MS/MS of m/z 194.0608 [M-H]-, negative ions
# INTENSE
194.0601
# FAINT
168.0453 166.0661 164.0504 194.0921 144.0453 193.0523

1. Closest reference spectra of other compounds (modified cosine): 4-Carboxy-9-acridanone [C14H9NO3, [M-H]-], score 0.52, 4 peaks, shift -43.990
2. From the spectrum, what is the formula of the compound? C13H9NO
3. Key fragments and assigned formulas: 166.0661 C12H8N-
4. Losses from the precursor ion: CO (carbon monoxide) to 166.0661
5. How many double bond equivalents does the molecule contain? 10
6. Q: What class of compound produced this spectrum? Quinolines and derivatives
7. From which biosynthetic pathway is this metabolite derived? Alkaloids > Anthranilic acid alkaloids
8. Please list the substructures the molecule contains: benzene ring, pyridine
9. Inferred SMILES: O=c1c2ccccc2[nH]c2ccccc12
10. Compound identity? acridone
11. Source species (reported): Thamnosma montana
12. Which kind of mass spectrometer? Orbitrap ID-X, MSn scans merged into one pseudo-MS2
13. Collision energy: stepped or merged NCE 20/40/60/75
